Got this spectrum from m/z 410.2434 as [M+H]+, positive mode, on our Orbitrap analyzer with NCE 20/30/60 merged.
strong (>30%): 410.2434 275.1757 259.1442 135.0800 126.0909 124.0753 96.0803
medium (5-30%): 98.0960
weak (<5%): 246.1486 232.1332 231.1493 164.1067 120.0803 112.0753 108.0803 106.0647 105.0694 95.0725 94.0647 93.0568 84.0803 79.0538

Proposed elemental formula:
C24H31N3O3
Structure, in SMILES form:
COc1ccc(CCNC(=O)C2CCN(CC(=O)Nc3ccc(C)cc3)CC2)cc1
